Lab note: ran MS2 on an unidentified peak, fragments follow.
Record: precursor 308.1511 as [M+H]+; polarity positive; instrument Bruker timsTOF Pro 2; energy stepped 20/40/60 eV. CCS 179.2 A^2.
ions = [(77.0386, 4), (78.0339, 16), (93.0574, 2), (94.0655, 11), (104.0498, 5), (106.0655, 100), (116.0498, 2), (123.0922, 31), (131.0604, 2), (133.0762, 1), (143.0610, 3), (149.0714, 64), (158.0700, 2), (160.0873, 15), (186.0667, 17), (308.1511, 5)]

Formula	C17H17N5O
Smiles	O=C(NCCc1ccccn1)Nc1cnn(-c2ccccc2)c1
